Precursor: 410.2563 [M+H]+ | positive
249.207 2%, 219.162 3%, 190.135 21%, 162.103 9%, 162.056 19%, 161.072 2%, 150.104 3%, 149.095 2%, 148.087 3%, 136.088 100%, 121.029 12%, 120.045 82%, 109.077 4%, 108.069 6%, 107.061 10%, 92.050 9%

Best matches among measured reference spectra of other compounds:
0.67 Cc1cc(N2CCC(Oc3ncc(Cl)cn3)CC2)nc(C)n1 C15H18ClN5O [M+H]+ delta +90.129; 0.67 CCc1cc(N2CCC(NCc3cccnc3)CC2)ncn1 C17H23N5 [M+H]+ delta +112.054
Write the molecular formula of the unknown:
C23H31N5O2
Which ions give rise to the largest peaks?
190.135 C11H16N3+, 136.088 C7H10N3+, 120.045 C7H6NO+
Which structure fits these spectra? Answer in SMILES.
CCCN(C(=O)c1ccc(NC(C)=O)cc1)C1CCN(c2cc(C)nc(C)n2)CC1
Name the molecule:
N-[1-(2,6-dimethylpyrimidin-4-yl)piperidin-4-yl]-4-acetamido-N-propylbenzamide
Instrument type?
Bruker timsTOF Pro 2
Energy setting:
60 eV
CCS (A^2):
193.3
